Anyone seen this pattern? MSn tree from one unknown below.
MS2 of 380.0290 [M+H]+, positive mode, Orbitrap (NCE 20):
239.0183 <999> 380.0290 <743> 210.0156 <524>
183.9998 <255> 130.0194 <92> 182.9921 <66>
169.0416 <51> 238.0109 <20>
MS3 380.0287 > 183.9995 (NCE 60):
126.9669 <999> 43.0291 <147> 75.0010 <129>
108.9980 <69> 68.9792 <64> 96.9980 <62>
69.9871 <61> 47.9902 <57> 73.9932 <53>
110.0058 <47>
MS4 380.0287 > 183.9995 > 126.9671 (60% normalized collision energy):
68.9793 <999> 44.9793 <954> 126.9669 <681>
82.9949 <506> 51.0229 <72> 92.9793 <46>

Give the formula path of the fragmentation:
C16H15ClN3O2S2+ -(C10H9ClO2)-> C6H6N3S2+ -(CH3N3)-> C5H3S2+
Q: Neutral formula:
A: C16H14ClN3O2S2
Q: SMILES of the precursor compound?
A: Cc1cc(Cl)ccc1OC(C)C(=O)Nc1nnc(-c2cccs2)s1
Q: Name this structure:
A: 2-(4-chloro-2-methylphenoxy)-N-(5-thien-2-yl-1,3,4-thiadiazol-2-yl)propanamide
